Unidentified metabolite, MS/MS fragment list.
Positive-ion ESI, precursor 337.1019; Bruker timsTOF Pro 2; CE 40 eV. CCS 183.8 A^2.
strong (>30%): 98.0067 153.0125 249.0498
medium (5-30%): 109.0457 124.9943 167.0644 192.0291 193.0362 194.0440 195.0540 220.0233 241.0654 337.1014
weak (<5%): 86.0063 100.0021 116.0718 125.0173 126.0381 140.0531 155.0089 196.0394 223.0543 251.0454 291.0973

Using [M+H]+, the arithmetic 337.1019 - 1.0073 gives 336.0946 Da for M.
formula_candidates=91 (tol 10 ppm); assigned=C16H17FN2O3S; error=+0.7 ppm; rdbe=9
Annotated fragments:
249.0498 C12H10FN2OS+, loss of C4H8O2
220.0233 C11H7FNOS+, loss of C5H11NO2
194.0440 C10H9FNS+, loss of C6H9NO3
193.0362 C10H8FNS+, loss of C6H10NO3
192.0291 C10H7FNS+, loss of C6H11NO3
125.0173 C5H5N2S+, loss of C11H13FO3
109.0457 C7H6F+, loss of C9H12N2O3S; fluorobenzyl
Candidate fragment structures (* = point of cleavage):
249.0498 *CNC(=O)c1cnc(Cc2ccc(F)cc2)s1
220.0233 *C(=O)c1cnc(Cc2ccc(F)cc2)s1
194.0440 *c1cnc(Cc2ccc(F)cc2)s1
193.0362 *c1cnc(Cc2ccc(F)cc2)s1
Verdict: 3-({2-[(4-fluorophenyl)methyl]-1,3-thiazol-5-yl}formamido)-2,2-dimethylpropanoic acid, formula C16H17FN2O3S, SMILES n1cc(C(=O)NCC(C)(C)C(=O)O)sc1Cc1ccc(F)cc1.
